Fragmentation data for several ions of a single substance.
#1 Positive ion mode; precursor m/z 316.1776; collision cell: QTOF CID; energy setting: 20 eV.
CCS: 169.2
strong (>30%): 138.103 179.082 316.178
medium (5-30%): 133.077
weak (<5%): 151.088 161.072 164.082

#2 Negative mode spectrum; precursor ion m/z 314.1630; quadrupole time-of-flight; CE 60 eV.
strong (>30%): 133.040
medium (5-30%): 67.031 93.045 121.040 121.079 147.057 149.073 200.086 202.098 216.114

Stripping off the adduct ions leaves 315.1703 from 316.1776 as [M+H]+, 315.1703 from 314.1630 as [M-H]-.
Formula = C16H21N5O2
Fragments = from the [M+H]+ precursor, 179.082 C9H11N2O2+; 164.082 C8H10N3O+; 138.103 C7H12N3+; 133.077 C8H9N2+
Smiles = O=C(c1c[nH]nc1C1CCOCC1)N1CCC(n2cccn2)C1
Name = 3-(oxan-4-yl)-4-[3-(1H-pyrazol-1-yl)pyrrolidine-1-carbonyl]-1H-pyrazole
